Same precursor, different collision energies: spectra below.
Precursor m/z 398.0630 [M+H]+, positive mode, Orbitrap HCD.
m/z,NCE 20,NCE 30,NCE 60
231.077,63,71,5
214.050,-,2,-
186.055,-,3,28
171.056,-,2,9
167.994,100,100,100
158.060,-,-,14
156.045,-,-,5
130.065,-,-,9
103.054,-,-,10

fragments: 231.077 C12H11N2O3+, 186.055 C11H8NO2+, 167.994 C7H6NS2+, 158.060 C10H8NO+
formula: C19H15N3O3S2
name: Tyrphostin AG 825
smiles: c1c(C=C(C#N)C(N)=O)cc(OC)c(O)c1CSc1nc2ccccc2s1
